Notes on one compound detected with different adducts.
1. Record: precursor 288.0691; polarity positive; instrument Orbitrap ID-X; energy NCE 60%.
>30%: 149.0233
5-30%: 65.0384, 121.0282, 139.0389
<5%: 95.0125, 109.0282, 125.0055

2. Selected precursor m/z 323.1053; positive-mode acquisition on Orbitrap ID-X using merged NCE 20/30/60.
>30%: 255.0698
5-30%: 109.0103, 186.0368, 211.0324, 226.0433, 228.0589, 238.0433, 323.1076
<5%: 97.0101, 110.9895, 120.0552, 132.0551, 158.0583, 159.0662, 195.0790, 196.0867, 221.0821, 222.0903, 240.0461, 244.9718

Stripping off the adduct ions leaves 305.0724 from 288.0691 as [M+H-H2O]+; 305.0715 from 323.1053 as [M+NH4]+.
Q: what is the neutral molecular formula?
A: C15H15NO4S
Q: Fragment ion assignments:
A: from the [M+NH4]+ precursor, 228.0589 C14H12OS+; 226.0433 C14H10OS+; 110.9895 C5H3OS+; 109.0103 C6H5S+; 97.0101 C5H5S+
Q: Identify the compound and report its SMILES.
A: Cc1ccsc1C(O)CNC(=O)c1ccc2c(c1)OCO2
